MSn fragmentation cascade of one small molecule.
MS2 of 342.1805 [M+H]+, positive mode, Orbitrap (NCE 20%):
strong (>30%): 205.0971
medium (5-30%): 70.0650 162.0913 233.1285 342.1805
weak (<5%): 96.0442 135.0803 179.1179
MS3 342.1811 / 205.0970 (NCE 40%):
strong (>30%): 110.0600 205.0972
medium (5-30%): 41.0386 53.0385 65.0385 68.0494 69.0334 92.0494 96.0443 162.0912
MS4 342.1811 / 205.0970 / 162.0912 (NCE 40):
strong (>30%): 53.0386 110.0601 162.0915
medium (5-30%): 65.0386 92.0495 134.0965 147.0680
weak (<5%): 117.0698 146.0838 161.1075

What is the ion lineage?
C19H24N3O3+, minus C8H11NO gives C11H13N2O2+, minus CHNO gives C10H12NO+
Question: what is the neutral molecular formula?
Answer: C19H23N3O3
Question: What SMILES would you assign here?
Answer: c1ccc(NC(=O)N2CCC(Oc3ccc(C)cn3)C2)c(OCC)c1
